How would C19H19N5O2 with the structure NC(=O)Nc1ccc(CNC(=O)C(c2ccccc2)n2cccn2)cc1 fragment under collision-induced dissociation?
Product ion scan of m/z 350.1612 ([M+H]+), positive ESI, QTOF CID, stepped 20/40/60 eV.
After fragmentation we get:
productMz = [106.0654,149.0717,202.0983,182.0966,134.0604,77.0385,79.0541,165.0703,157.0770,225.1032]
i = [100,51,12,5,4,4,3,3,3,2]
Collision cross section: 178.6
